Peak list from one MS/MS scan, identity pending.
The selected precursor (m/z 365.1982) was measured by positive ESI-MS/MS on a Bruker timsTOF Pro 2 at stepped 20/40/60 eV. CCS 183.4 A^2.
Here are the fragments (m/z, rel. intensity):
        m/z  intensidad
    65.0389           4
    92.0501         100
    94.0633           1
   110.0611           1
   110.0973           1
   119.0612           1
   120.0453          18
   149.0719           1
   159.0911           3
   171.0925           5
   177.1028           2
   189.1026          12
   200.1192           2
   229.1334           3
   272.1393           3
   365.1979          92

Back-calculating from [M+H]+, 365.1982 - 1.0073 yields a neutral mass of 364.1909 Da.
Formula: C21H24N4O2, +2.7 ppm, RDBE 12 (one of 47 candidates at 10 ppm).
Working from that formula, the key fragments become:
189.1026 C11H13N2O+, loss of C10H12N2O
171.0925 C11H11N2+, loss of C10H14N2O2
120.0453 C7H6NO+, loss of C14H19N3O
92.0501 C6H6N+, loss of C15H19N3O2
65.0389 C5H5+, loss of C16H20N4O2
Substructure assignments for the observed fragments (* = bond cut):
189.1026 *C1CCN(C(=O)c2cccc(C)n2)C1
ID: Cc1cccc(C(=O)N2CCC(N(C(=O)c3cccc(C)n3)C3CC3)C2)n1  FORMULA: C21H24N4O2
